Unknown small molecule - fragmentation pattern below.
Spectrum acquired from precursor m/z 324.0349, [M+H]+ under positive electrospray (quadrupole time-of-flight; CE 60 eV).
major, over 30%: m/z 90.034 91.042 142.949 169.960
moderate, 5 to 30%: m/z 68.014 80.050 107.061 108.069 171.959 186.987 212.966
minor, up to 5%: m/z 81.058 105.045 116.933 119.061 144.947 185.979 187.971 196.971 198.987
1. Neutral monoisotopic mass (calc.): 323.0269
2. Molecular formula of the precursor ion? C13H15BrN3O2+
3. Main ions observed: 169.960 C6H5BrN+, 108.069 C6H8N2+, 91.042 C6H5N+, 90.034 C6H4N+, 68.014 C3H2NO+
4. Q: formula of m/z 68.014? C3H2NO+
5. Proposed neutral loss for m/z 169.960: C7H10N2O2
6. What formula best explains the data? C13H14BrN3O2
7. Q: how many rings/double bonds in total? 8
8. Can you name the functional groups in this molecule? amide, pyridine, aryl bromide
9. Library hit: N-(3-bromo-5-methylpyridin-2-yl)-3-(propan-2-yl)-1,2-oxazole-5-carboxamide
10. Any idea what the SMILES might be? Cc1cnc(NC(=O)c2cc(C(C)C)no2)c(Br)c1
